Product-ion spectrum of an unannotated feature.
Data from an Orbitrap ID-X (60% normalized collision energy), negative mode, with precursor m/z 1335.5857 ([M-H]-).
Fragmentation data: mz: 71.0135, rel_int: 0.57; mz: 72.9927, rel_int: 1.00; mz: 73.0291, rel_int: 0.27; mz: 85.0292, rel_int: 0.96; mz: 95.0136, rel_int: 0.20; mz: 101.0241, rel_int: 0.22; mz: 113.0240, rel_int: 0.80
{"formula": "C62H96O31", "name": "Herniariasaponin 3", "smiles": "CC(=O)OC1C(C)OC(OC(=O)C23CCC(C)(C)CC2C2=CCC4C5(C)CC(O)C(OC6OC(C(=O)O)C(O)C(O)C6O)C(C)(C(=O)O)C5CCC4(C)C2(C)CC3)C(OC2OC(C)C(O)C(OC3OC(CO)C(O)C(O)C3O)C2O)C1OC1OC(CO)C(O)C(O)C1O"}
